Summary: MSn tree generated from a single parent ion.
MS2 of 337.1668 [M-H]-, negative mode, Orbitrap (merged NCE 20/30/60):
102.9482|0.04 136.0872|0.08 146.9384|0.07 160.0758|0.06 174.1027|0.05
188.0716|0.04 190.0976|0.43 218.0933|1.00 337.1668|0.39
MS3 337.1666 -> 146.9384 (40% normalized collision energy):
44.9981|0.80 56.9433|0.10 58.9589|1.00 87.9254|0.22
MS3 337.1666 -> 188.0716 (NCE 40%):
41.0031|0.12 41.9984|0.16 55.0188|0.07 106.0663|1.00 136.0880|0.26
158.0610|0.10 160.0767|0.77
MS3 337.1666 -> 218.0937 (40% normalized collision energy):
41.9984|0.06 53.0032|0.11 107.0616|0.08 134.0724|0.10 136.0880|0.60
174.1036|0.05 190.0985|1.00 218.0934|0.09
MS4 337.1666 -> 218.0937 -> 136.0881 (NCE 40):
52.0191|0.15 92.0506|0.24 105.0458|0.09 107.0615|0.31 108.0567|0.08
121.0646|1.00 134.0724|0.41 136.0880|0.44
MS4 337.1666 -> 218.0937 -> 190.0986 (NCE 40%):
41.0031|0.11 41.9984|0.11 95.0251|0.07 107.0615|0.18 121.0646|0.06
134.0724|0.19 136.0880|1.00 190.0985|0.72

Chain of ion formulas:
C19H21N4O2- -(C8H11N3)-> C11H10NO2-
C19H21N4O2- -(C8H9N)-> C11H12N3O2- -(C4H2O2)-> C7H10N3-
C19H21N4O2- -(C8H9N)-> C11H12N3O2- -(CO)-> C10H12N3O-
{"formula": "C19H22N4O2", "smiles": "Cc1ccc(N2CC(C(=O)Nc3c4c(nn3C)CCC4)CC2=O)cc1"}
